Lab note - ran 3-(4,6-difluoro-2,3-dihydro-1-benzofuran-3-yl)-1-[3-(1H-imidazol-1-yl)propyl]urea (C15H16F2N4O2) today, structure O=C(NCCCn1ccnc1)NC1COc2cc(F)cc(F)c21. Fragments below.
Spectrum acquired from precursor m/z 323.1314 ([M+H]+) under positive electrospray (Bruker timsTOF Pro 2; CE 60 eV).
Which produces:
> 30 %	127.036 [C7H5F2+]
5–30 %	101.071 [C4H9N2O+] 73.040 [C2H5N2O+] 101.020 [C5H3F2+]
≤ 5 %	107.029 [C7H4F+] 155.031 [C8H5F2O+] 69.045 [C3H5N2+]
Ion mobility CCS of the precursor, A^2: 172.1
